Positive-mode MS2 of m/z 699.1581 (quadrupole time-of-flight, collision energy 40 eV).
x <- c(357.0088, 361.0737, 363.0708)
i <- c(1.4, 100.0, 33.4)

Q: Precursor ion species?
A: [2M+Na]+
Q: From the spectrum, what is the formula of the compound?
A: C16H16ClFN2O3
